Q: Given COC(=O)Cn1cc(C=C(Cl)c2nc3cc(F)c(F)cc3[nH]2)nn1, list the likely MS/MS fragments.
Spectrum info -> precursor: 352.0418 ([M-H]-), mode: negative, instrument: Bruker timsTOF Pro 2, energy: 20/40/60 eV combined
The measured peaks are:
103.018,2.9 177.027,6.4 [C9H3F2N2-] 188.019,2.1 190.035,3.7 191.043,3.8 201.027,12.9 203.042,6.1 215.030,100.0 216.038,9.9 217.054,4.4 228.038,14.0 229.045,13.8 251.007,18.2 261.049,13.3 288.059,55.3 316.065,9.7 [C14H8F2N5O2-] 352.042,13.4 [C14H9ClF2N5O2-]
CCS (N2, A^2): 182.9
